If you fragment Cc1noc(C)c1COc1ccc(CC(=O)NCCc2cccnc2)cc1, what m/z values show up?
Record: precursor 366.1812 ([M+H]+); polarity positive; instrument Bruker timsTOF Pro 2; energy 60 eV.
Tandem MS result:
strong (>30%): 93.0576 [C6H7N+] 106.0653 [C7H8N+] 107.0495 [C7H7O+]
medium (5-30%): 68.0496 [C4H6N+] 77.0387 [C6H5+] 108.0568 110.0605 [C6H8NO+] 121.0765 [C7H9N2+] 136.0760 [C8H10NO+] 149.0717 [C8H9N2O+]
weak (<5%): 78.0338 [C5H4N+] 79.0537 [C6H7+]
